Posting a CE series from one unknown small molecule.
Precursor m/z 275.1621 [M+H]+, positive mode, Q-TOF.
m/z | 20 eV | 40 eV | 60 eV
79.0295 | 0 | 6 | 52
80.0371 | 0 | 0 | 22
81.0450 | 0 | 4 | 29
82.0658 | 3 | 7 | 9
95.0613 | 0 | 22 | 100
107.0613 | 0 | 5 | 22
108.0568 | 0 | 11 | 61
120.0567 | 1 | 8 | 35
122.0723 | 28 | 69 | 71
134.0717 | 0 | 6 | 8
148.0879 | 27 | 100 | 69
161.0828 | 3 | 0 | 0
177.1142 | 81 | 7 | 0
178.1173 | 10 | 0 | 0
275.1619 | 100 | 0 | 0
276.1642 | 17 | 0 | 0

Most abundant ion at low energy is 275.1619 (C13H19N6O+); at high energy it is 95.0613 (C5H7N2+).
{"fragments": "177.1142 C9H13N4+; 148.0879 C8H10N3+; 122.0723 C6H8N3+; 120.0567 C6H6N3+; 108.0568 C5H6N3+; 107.0613 C6H7N2+; 95.0613 C5H7N2+; 81.0450 C4H5N2+", "formula": "C13H18N6O", "smiles": "CCc1nc(CN2CCN(c3ccncn3)CC2)no1"}
